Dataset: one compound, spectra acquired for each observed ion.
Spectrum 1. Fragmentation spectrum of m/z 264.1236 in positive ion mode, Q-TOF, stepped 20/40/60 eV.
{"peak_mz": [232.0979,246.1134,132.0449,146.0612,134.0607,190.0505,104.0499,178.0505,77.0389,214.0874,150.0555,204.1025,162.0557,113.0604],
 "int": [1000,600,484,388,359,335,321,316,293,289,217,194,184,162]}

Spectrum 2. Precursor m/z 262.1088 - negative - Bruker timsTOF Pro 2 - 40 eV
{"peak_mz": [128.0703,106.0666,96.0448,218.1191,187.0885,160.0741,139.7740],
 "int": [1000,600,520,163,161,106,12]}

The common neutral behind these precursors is 263.1163 from 264.1236 as [M+H]+, 263.1161 from 262.1088 as [M-H]-.
1. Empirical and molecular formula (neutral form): C14H17NO4
2. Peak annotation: from the [M-H]- precursor, 218.1191 C13H16NO2-; 128.0703 C6H10NO2-; 106.0666 C7H8N-; 96.0448 C5H6NO-
3. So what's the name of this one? 5-(3-methoxycyclobutaneamido)-2-methylbenzoic acid
4. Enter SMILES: COC1CC(C(=O)Nc2ccc(C)c(C(=O)O)c2)C1
